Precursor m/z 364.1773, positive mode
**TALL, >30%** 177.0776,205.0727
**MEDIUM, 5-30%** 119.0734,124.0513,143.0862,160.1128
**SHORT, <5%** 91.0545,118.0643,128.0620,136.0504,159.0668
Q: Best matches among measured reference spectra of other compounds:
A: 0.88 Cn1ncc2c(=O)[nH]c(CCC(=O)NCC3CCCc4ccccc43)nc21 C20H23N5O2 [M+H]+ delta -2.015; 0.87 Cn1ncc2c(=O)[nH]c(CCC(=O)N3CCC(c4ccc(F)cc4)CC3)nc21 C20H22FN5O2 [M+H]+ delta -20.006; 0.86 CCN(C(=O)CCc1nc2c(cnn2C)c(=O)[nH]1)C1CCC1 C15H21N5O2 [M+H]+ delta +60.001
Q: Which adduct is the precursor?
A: [M+H]+
Q: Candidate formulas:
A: C20H21N5O2 (+1.4 ppm), C12H25F4N5OS (-4.3 ppm), C13H28ClF2N3O4 (-10.0 ppm); 58 CHNOPSFCl formulas within 10 ppm
Q: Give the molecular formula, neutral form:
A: C20H21N5O2
Q: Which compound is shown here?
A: 1-methyl-6-(3-oxo-3-{1-phenyl-3-azabicyclo[3.1.0]hexan-3-yl}propyl)-1H,4H,5H-pyrazolo[3,4-d]pyrimidin-4-one
Q: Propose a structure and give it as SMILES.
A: Cn1ncc2c(=O)[nH]c(CCC(=O)N3CC4CC4(c4ccccc4)C3)nc21
Q: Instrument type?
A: Bruker timsTOF Pro 2
Q: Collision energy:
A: 40 eV
Q: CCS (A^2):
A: 193.6
